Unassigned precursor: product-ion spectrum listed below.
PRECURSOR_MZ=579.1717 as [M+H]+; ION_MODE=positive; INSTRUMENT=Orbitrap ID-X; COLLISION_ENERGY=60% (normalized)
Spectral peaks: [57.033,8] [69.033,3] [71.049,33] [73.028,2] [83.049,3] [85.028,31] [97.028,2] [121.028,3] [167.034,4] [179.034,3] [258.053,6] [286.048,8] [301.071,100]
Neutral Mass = 578.1636
Precursor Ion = C27H31O14+
Fragments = 301.071 C16H13O6+; 286.048 C15H10O6+; 85.028 C4H5O2+; 71.049 C4H7O+; 57.033 C3H5O+
Formula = C27H30O14
Rdbe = 13
Class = Flavonoids / Flavonoid glycosides
Groups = phenol; alcohol; methoxy; glycoside; benzene ring
Smiles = COc1cc(O)c2c(=O)c(OC3OC(CO)C(O)C3OC3OC(C)C(O)C(O)C3O)c(-c3ccc(O)cc3)oc2c1
